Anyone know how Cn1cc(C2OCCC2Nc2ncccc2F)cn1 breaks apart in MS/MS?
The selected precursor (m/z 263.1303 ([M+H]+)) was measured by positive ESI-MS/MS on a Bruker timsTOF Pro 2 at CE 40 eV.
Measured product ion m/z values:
TALL: 95.0611 96.0252 113.0519 133.0772 | MEDIUM: 92.0503 94.0658 118.0535 121.0771 123.0558 123.0924 125.0518 163.0676 215.0736 229.0891 230.0966 245.1190
